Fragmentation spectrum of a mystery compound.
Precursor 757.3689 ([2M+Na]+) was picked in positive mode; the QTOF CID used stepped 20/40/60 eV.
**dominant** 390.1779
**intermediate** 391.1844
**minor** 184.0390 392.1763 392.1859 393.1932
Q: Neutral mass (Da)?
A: 367.1896
Q: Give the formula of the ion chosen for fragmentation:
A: C42H50N6NaO6+
Q: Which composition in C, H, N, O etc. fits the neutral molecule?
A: C21H25N3O3
Q: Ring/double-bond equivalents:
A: 11
Q: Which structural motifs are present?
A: amide; aniline nitrogen; benzene ring; morpholine
Q: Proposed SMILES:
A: CN(Cc1ccccc1N1CCOCC1)C(=O)CNC(=O)c1ccccc1
